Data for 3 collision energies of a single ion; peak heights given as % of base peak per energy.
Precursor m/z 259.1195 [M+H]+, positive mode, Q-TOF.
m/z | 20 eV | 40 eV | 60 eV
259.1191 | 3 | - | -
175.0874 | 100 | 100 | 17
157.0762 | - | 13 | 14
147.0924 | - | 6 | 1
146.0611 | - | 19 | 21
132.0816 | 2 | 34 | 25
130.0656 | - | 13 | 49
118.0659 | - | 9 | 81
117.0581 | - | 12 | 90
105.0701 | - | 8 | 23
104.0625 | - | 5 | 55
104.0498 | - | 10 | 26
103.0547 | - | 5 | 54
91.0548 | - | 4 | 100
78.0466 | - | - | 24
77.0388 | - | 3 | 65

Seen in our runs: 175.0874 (C10H11N2O+) tops the low-energy scan, 91.0548 (C7H7+) tops the high-energy scan.
Formula: C13H14N4O2
Smiles: Cc1noc(CNc2ccc3c(c2)C(=O)NCC3)n1
Name: 7-{[(3-methyl-1,2,4-oxadiazol-5-yl)methyl]amino}-1,2,3,4-tetrahydroisoquinolin-1-one
